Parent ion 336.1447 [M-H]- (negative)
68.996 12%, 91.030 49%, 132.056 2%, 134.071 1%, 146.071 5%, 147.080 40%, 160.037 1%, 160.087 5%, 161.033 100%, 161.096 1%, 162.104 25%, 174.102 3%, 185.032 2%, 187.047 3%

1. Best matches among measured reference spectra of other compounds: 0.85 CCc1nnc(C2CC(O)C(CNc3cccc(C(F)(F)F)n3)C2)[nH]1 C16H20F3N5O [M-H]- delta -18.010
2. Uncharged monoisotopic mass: 337.1514
3. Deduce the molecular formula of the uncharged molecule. C16H18F3N5
4. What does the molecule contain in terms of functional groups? pyridine, piperidine, trifluoromethyl
5. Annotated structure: FC(F)(F)c1cccc(N2CCC(c3n[nH]c(C4CC4)n3)CC2)n1
6. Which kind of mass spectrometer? Bruker timsTOF Pro 2
7. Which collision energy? 60 eV
8. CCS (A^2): 183.9
